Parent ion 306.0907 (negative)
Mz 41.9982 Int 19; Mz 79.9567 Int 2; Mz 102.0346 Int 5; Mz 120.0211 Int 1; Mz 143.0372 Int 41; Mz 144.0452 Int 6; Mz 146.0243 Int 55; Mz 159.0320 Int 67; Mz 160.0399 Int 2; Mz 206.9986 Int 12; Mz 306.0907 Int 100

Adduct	[M-H]-
Candidate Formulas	C8H20Cl2FN5O2 (+0.5 ppm), C11H21ClF3NOS (-1.5 ppm), C14H17N3O3S (-3.5 ppm); 23 CHNOPSFCl formulas within 5 ppm
Formula	C14H17N3O3S
Fragments	206.9986 C9H5NO3S-, 144.0452 C9H6NO-, 41.9982 CNO-
Smiles	c1ccc(S(=O)(=O)N2CCCNCC2)c2cc[nH]c(=O)c12
Name	Hydroxyfasudil
Instrument	Orbitrap ID-X, MSn scans merged into one pseudo-MS2
Collision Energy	stepped or merged NCE 20/40/45/60
